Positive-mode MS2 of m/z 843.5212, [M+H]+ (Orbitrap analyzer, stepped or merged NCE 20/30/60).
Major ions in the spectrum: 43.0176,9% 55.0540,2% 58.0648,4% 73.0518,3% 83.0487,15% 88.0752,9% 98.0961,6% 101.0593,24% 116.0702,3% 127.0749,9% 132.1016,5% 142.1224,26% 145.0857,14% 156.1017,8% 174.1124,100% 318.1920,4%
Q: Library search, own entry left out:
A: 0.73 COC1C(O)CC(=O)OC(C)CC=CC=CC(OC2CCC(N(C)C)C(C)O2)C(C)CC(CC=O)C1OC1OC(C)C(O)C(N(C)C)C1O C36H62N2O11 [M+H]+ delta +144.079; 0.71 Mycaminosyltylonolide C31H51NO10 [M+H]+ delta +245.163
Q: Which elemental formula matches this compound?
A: C43H74N2O14
Q: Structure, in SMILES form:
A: COC1C(O)CC(=O)OC(C)CC=CC=CC(OC2CCC(N(C)C)C(C)O2)C(C)CC(CC=O)C1OC1OC(C)C(OC2CC(C)(O)C(O)C(C)O2)C(N(C)C)C1O
Q: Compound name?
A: Spiramycin
Q: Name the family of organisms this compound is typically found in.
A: Streptomycetaceae
